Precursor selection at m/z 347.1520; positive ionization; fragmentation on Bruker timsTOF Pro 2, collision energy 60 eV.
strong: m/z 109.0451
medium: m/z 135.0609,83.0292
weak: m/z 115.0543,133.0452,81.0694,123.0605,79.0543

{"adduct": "[M+H]+", "formula": "C17H19FN4O3", "smiles": "O=C(Cn1cc(C(=O)O)nn1)NC(c1ccccc1F)C1CCCC1"}
